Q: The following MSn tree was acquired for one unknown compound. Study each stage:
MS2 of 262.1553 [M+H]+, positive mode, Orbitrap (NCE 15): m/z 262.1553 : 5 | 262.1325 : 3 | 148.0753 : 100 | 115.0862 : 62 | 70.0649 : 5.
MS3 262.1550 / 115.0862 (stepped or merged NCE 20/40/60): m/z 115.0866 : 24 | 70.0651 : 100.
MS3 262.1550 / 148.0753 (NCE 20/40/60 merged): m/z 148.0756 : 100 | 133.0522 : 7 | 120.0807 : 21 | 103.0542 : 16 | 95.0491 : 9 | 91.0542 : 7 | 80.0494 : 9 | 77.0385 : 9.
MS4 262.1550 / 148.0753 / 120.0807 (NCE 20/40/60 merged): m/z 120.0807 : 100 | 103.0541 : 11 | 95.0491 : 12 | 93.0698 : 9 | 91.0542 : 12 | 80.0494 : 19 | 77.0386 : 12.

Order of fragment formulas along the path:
C14H20N3O2+, minus C9H9NO gives C5H11N2O+
C14H20N3O2+, minus C5H10N2O gives C9H10NO+, minus CO gives C8H10N+
1. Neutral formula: C14H19N3O2
2. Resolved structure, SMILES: N1CCCC1C(=O)NC1CCCc2[nH]c(=O)ccc21
